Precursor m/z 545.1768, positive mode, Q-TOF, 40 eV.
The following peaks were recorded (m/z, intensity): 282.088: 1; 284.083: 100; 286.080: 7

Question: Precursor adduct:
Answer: [2M+Na]+
Question: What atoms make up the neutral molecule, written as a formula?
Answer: C13H15N3OS
Question: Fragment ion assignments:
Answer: 284.083 C13H15N3NaOS+
